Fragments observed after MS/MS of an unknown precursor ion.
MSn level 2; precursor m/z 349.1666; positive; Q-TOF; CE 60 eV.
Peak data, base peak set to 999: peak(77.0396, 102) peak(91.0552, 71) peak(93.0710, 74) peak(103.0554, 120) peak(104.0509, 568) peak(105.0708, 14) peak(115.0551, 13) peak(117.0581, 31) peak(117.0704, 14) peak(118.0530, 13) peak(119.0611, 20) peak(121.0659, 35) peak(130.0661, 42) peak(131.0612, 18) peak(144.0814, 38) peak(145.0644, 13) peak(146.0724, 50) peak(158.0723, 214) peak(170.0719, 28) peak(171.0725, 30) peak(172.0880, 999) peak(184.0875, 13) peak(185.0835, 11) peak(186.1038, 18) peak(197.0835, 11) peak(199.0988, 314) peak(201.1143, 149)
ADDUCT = [M+H]+
NEUTRAL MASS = 348.1586
FRAGMENTS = 201.1143 C11H13N4+, 199.0988 C11H11N4+, 172.0880 C10H10N3+, 158.0723 C9H8N3+, 104.0509 C7H6N+
FORMULA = C20H20N4O2
GROUPS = carboxylic acid, tertiary amine, benzene ring
SMILES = Cc1ccccc1C(C(=O)O)N1CCn2c(nnc2-c2ccccc2)C1
